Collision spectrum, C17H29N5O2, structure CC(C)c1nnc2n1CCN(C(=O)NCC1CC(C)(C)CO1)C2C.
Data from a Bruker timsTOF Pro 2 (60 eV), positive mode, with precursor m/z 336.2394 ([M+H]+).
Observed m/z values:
(138.1031 100) = C7H12N3+
(123.0795 43) = C8H11O+
(122.0717 36) = C6H8N3+
(96.0558 17) = C4H6N3+
(70.0651 17) = C4H8N+
(112.0872 15) = C5H10N3+
(165.1141 14) = C8H13N4+
(70.0288 12) = C3H4NO+
(207.1241 10) = C10H15N4O+
(181.1456 8) = C9H17N4+
(165.0776 5) = C7H9N4O+
(179.1295 4) = C9H15N4+
(136.0873 3) = C7H10N3+
(137.0897 3)
(110.0714 2) = C5H8N3+
(151.0994 2) = C7H11N4+
Collision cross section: 185.0
